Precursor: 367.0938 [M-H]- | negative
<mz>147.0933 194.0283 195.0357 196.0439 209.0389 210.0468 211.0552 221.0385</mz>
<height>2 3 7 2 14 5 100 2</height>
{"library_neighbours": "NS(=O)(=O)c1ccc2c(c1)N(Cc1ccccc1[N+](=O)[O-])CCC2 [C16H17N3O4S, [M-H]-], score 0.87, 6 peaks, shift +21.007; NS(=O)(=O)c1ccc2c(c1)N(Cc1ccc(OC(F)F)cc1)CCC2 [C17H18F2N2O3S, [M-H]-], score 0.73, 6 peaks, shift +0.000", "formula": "C17H18F2N2O3S", "fragments": "210.0468 C9H10N2O2S-, 209.0389 C9H9N2O2S-, 194.0283 C9H8NO2S-", "smiles": "NS(=O)(=O)c1ccc2c(c1)N(Cc1ccccc1OC(F)F)CCC2", "instrument": "Bruker timsTOF Pro 2", "collision_energy": "40 eV", "ccs": "179.7"}
